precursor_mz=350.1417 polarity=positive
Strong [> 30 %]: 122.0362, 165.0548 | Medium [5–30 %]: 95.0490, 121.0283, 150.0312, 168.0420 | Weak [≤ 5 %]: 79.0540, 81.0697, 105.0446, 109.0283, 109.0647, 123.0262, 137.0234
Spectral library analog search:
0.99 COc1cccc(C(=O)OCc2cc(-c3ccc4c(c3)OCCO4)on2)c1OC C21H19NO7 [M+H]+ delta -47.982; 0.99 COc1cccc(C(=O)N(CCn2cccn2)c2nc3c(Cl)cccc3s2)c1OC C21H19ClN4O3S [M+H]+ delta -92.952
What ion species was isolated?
[M+H]+
What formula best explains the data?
C18H23NO4S
In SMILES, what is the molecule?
COc1cccc(C(=O)NCCC(CCO)c2cccs2)c1OC
Instrument:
Orbitrap ID-X
Collision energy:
NCE 60%
